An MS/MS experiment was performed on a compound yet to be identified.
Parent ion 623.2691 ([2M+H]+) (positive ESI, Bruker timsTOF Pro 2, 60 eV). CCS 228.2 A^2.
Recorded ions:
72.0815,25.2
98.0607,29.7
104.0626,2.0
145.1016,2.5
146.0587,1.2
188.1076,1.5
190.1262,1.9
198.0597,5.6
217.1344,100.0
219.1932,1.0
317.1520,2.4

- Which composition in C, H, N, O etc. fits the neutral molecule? C14H21N3O3S
- Which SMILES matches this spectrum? CNS(=O)(=O)Cc1ccc(CNC(=O)N2CCCC2)cc1
